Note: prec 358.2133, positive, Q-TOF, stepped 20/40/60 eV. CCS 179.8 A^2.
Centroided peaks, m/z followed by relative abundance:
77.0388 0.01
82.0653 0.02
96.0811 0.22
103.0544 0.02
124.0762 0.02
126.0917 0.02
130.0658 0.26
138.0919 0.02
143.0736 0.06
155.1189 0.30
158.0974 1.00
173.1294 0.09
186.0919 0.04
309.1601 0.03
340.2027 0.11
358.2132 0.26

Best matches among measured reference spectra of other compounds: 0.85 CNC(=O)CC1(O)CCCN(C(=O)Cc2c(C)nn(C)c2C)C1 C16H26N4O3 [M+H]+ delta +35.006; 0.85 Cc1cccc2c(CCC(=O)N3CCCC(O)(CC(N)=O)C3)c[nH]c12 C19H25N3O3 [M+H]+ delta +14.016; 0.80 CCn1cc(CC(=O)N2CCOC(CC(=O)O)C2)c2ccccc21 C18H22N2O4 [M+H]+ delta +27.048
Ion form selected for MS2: [M+H]+
Formula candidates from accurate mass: C20H27N3O3 (+2.2 ppm), C10H28FN9O2S (-2.9 ppm), C12H31N5O5S (+4.0 ppm), C17H31N3O3S (-7.2 ppm); 41 CHNOPSFCl formulas within 10 ppm
Based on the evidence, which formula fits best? C20H27N3O3
Peak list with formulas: 340.2027 C20H26N3O2+; 186.0919 C12H12NO+; 173.1294 C8H17N2O2+; 158.0974 C11H12N+; 155.1189 C8H15N2O+; 143.0736 C10H9N+; 130.0658 C9H8N+; 96.0811 C6H10N+
Candidate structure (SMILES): CCn1cc(CC(=O)N2CCCC(O)(CC(=O)NC)C2)c2ccccc21
